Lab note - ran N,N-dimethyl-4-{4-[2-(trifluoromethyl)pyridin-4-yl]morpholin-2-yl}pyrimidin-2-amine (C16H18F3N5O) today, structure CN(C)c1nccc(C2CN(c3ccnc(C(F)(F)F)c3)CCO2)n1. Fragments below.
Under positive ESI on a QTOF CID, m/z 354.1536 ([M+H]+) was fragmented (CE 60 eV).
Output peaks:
high (30-100%): [119.0605 [C7H7N2+],124.0874 [C6H10N3+],128.0305 [C6H4F2N+],147.0292,148.0874 [C8H10N3+],161.0450,169.0577 [C8H7F2N2+],189.0635 [C8H8F3N2+]]
Ion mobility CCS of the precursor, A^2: 177.4
